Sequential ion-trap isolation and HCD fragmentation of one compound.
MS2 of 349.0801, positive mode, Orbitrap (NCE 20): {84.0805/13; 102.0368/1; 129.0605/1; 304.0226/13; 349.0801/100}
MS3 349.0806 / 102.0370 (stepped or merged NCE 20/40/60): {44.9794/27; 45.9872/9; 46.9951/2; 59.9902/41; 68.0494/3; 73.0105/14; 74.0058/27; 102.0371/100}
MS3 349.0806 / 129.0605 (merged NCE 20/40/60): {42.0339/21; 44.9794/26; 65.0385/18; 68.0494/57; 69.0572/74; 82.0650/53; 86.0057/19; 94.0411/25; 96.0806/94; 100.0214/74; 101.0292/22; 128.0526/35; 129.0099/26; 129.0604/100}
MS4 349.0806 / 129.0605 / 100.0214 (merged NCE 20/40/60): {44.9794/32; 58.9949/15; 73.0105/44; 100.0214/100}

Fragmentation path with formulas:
C14H22ClN2O2S2+, minus C10H14ClNO2S gives C4H8NS+
C14H22ClN2O2S2+, minus C8H11ClNO2S gives C6H11NS+, minus C2H5 gives C4H6NS+
ADDUCT: [M+H]+
FORMULA: C14H21ClN2O2S2
SMILES: CN(C)CC1CSCCCN1S(=O)(=O)c1cccc(Cl)c1
